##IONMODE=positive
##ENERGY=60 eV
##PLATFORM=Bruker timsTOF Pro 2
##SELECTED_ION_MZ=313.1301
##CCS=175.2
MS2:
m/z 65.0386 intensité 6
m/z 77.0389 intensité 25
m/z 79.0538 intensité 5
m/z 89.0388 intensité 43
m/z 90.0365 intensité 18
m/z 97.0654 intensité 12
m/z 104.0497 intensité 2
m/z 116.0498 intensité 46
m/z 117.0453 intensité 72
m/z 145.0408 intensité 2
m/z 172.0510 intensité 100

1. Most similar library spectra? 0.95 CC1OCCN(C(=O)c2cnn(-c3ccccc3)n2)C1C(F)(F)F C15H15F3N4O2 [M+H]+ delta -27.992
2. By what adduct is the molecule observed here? [M+H-NH3]+
3. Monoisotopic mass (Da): 329.1488
4. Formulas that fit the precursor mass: C16H19N5O3 (+1.8 ppm), C13H26ClF2N3S (-3.1 ppm), C12H23F3N3O2P (+4.2 ppm), C12H25ClFN3O4 (-7.3 ppm); 41 CHNOPSFCl formulas within 10 ppm
5. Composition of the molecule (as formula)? C16H19N5O3
6. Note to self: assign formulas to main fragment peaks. 172.0510 C9H6N3O+, 97.0654 C6H9O+, 79.0538 C6H7+, 77.0389 C6H5+, 65.0386 C5H5+
7. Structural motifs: amide, benzene ring
8. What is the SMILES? n1(-c2ccccc2)ncc(C(=O)NCC2(C(N)=O)CCOCC2)n1
